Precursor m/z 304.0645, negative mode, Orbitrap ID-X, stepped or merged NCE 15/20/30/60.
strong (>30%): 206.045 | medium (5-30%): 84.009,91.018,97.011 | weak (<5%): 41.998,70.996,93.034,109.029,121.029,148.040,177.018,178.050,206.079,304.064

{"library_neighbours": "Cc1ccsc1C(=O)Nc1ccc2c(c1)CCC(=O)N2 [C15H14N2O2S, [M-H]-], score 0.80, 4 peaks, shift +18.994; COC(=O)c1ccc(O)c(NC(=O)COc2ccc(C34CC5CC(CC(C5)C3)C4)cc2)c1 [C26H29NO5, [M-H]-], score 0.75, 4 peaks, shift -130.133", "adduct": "[M-H]-", "candidate_formulas": "C15H15NO4S (-1.3 ppm), C7H17ClFN5O3S (-2.3 ppm), C16H16FNS2 (+3.1 ppm); 25 CHNOPSFCl formulas within 5 ppm", "formula": "C15H15NO4S", "diagnostic_ions": "41.998 = cyanate", "groups": "amide; alcohol; benzene ring; thiophene", "smiles": "c1cc(C)c(C(O)CNC(=O)c2ccc3c(c2)OCO3)s1"}
